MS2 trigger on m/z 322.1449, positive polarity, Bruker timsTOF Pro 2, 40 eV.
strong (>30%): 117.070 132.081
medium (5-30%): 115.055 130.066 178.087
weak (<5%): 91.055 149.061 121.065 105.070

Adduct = [M+H]+
Formula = C20H19NO3
Diagnostic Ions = 91.055 = benzyl/tropylium
Name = 2-(2,3-dihydro-1H-indene-2-carbonyl)-1,2,3,4-tetrahydroisoquinoline-4-carboxylic acid
Smiles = O=C(O)C1CN(C(=O)C2Cc3ccccc3C2)Cc2ccccc21
